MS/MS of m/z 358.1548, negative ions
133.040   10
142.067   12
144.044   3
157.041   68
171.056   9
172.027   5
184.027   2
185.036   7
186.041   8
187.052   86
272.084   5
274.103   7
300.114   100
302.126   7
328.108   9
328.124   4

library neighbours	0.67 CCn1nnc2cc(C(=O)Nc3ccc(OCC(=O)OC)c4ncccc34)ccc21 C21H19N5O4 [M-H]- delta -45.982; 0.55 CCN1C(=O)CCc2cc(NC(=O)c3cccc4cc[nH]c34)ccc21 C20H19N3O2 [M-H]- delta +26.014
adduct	[M-H]-
candidate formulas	C22H21N3O2 (-3.6 ppm), C12H24F3N5O2S (+5.0 ppm), C17H24F3N3S (-6.2 ppm); 64 CHNOPSFCl formulas within 10 ppm
formula	C22H21N3O2
fragments	328.108 C20H14N3O2-, 300.114 C19H14N3O-, 187.052 C10H7N2O2-, 186.041 C10H6N2O2-, 185.036 C10H5N2O2-, 171.056 C10H7N2O-, 157.041 C9H5N2O-, 142.067 C10H8N-
rdbe	14
smiles	CCN1C(=O)CCc2cc(NC(=O)c3ccc4nc(C)ccc4c3)ccc21
name	N-(1-ethyl-2-oxo-1,2,3,4-tetrahydroquinolin-6-yl)-2-methylquinoline-6-carboxamide
instrument	Bruker timsTOF Pro 2
collision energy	60 eV
ccs	209.6
